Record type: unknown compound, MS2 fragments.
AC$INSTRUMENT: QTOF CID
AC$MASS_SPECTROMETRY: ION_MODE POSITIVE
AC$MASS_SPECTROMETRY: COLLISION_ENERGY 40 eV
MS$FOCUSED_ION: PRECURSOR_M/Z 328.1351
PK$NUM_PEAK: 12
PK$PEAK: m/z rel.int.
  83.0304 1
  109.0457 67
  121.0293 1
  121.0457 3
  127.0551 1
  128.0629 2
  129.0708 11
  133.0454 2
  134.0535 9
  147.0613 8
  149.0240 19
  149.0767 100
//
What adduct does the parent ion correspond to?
[M+H]+
Anyone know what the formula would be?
C19H18FNO3
Structure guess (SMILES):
CN(C(=O)c1cccc2c1OCO2)C(c1ccc(F)cc1)C1CC1
